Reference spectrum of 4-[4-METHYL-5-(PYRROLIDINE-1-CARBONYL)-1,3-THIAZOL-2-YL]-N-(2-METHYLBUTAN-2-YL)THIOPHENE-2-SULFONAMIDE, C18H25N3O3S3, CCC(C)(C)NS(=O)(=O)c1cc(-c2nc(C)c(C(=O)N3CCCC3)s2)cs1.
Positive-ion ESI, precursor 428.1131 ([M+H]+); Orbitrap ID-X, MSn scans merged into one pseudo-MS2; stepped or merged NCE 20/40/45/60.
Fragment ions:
* 44.9793	16
* 55.0542	13 <C4H7+>
* 56.0130	10 <C2H2NO+>
* 68.9792	8
* 70.0650	3 <C4H8N+>
* 70.9949	39
* 72.0807	9 <C4H10N+>
* 75.9435	3
* 98.0599	5 <C5H8NO+>
* 125.9591	15
* 179.9936	3 <C8H6NS2+>
* 188.9786	13
* 205.9399	51
* 207.9886	5 <C9H6NOS2+>
* 217.9399	6
* 258.9663	13 <C8H7N2O2S3+>
* 286.9614	49 <C9H7N2O3S3+>
* 357.0391	6 <C14H17N2O3S3+>
* 358.0343	100 <C13H16N3O3S3+>
* 428.1129	19 <C18H26N3O3S3+>
